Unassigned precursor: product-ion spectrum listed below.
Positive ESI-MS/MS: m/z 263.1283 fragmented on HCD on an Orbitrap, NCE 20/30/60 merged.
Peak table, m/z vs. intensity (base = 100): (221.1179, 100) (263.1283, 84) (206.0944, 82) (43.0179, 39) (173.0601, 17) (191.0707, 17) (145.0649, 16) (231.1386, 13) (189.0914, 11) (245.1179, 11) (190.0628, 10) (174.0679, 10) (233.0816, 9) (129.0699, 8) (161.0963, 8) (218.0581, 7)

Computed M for [M+H]+: 263.1283 - 1.0073 = 262.1210
The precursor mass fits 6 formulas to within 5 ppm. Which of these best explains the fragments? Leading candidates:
C8H18N6O2S -0.7 ppm, 73%
C15H18O4 +2.0 ppm, 100%
C12H19FO5 -2.4 ppm, 11%
C13H20F2OS +2.8 ppm, 76%
Result: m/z 173.0601 explained (C11H9O2+, C15H18O4); not explained (C13H20F2OS).
Fragment-based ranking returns C15H18O4; error = +2.0 ppm, RDBE = 7.
Annotated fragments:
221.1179 C13H17O3+, loss of C2H2O
206.0944 C12H14O3+, loss of C3H5O
191.0707 C11H11O3+, loss of C4H8O
173.0601 C11H9O2+, loss of C4H10O2
43.0179 C2H3O+, loss of C13H16O3
Each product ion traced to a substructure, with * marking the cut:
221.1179 *c1cc(OC)c2c(c1OC)C=CC(C)(C)O2
Formula C15H18O4 - structure COc1cc(C(C)=O)c(OC)c2c1OC(C)(C)C=C2.
Be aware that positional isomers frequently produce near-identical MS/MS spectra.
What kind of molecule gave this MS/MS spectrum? Benzopyrans / 1-benzopyrans
